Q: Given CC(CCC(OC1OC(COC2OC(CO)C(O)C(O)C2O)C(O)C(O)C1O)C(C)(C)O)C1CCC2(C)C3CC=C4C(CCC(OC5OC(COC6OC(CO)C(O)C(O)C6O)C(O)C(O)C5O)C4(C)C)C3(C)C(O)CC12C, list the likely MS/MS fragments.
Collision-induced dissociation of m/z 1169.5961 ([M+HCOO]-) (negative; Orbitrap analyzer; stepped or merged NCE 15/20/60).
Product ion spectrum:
strong (>30%): 1123.5843 [C54H91O24-] 113.0240 [C5H5O3-] 101.0240 [C4H5O3-] 89.0240 [C3H5O3-] 85.0291 [C4H5O2-] 73.0290 [C3H5O2-] 71.0133 [C3H3O2-]
medium (5-30%): 83.0133 [C4H3O2-]
